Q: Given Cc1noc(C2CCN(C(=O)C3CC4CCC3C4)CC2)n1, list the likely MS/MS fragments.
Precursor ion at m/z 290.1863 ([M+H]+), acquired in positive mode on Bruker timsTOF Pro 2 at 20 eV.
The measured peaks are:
idx & MZ & relative abundance & ion \\
1 & 290.1867 & 0.53 & C16H24N3O2+ \\
2 & 168.1132 & 1.00 & C8H14N3O+ \\
3 & 123.0807 & 0.26 & C8H11O+ \\
4 & 95.0864 & 0.30 & C7H11+ \\
Ion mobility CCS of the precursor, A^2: 170.5
